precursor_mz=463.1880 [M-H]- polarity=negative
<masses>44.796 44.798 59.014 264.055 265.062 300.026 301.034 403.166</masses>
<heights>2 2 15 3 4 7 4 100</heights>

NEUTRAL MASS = 464.1966
CANDIDATE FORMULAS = C25H33ClO6 (-2.8 ppm), C16H34F2N4O5S2 (+3.0 ppm), C18H32F4N2O5S (-3.3 ppm), C24H25FN6O3 (-4.2 ppm); 124 CHNOPSFCl formulas within 5 ppm
FORMULA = C25H33ClO6
PRECURSOR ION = C25H32ClO6-
FRAGMENTS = 403.166 C23H28ClO4-, 265.062 C14H14ClO3-, 59.014 C2H3O2-
SMILES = CC(=O)OC(CC1(C)C(C)CCC(=O)C1C)C(C)=CCc1c(O)c(Cl)c(C)c(C=O)c1O
REPORTED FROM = Neonectria coccinea, Nectria selenosporii
INSTRUMENT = Orbitrap ID-X
COLLISION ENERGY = 30% (normalized)
